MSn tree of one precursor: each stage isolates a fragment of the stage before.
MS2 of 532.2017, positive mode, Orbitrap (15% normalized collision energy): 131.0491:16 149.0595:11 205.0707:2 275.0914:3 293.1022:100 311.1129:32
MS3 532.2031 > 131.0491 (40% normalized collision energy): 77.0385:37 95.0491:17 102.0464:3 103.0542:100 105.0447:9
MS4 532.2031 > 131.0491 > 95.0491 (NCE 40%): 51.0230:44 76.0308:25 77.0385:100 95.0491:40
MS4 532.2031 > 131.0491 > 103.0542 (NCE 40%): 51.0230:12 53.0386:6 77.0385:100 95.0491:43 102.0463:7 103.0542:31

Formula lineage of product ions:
C23H34NO13+ -(C14H27NO12)-> C9H7O+ -(C3)-> C6H7O+
C23H34NO13+ -(C14H27NO12)-> C9H7O+ -(CO)-> C8H7+
1. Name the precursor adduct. [M+NH4]+
2. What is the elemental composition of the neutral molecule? C23H30O13
3. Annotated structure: C1(OC(C)=O)C(CO)OC(CO)(OC2OC(COC(=O)C=Cc3ccccc3)C(O)C(O)C2O)C1O
